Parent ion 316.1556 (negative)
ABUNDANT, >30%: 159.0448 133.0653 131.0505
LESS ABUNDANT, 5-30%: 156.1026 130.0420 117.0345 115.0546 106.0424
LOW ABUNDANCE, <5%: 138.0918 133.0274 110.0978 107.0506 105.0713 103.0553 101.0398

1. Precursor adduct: [M-H]-
2. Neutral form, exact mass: 317.1627
3. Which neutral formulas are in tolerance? C9H25FN5O4P (+0.2 ppm), C18H23NO4 (+0.5 ppm), C12H24N5O3P (+3.8 ppm), C11H20FN7O3 (+5.4 ppm), C18H24ClN3 (-9.5 ppm); 26 CHNOPSFCl formulas within 10 ppm
4. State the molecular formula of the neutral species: C18H23NO4
5. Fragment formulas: 159.0448 C10H7O2-; 156.1026 C8H14NO2-; 133.0653 C9H9O-; 131.0505 C9H7O-; 130.0420 C9H6O-; 117.0345 C8H5O-; 115.0546 C9H7-; 106.0424 C7H6O-
6. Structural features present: carboxylic acid; amide; benzene ring; piperidine
7. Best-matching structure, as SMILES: O=C(O)CCC1CCCN(C(=O)C2CCOc3ccccc32)C1
8. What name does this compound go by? 3-[1-(3,4-dihydro-2H-1-benzopyran-4-carbonyl)piperidin-3-yl]propanoic acid
9. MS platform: Bruker timsTOF Pro 2
10. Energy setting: 60 eV
11. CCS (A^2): 178.0
